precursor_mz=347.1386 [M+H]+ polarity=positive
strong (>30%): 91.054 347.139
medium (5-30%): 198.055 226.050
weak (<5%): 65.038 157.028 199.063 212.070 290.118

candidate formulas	C18H22ClF3O (+0.6 ppm), C21H18N2O3 (-1.2 ppm), C15H19N6O2P (+1.8 ppm), C14H15FN8O2 (+3.2 ppm); 40 CHNOPSFCl formulas within 5 ppm
formula	C21H18N2O3
precursor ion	C21H19N2O3+
smiles	C(c1ccccc1)N(C)C(=O)c1cc2c(=O)oc3ccccc3c2n1C
name	N-BENZYL-N,1-DIMETHYL-4-OXO-1H,4H-CHROMENO[4,3-B]PYRROLE-2-CARBOXAMIDE
instrument	Orbitrap ID-X
collision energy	NCE 20/45/60 merged
